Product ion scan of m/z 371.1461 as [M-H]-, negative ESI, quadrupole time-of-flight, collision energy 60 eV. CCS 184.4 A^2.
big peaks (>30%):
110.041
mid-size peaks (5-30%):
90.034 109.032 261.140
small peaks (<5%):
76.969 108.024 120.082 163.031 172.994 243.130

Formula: C17H25FN2O4S
Groups: amide, methoxy, aniline nitrogen, sulfonamide, benzene ring, aryl fluoride
Smiles: COC1(CNC(=O)c2cc(F)ccc2NS(C)(=O)=O)CCC(C)CC1
Name: 5-fluoro-2-methanesulfonamido-N-[(1-methoxy-4-methylcyclohexyl)methyl]benzamide
